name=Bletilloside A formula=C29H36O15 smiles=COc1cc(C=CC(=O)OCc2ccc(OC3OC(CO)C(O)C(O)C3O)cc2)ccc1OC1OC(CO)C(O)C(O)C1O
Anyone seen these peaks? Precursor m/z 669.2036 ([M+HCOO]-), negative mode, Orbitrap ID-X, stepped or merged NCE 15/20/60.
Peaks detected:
MAJOR: 193.0497,134.0366,461.1448
MODERATE: 149.0600,355.1023
MINOR: 117.0340,133.0289,178.0263
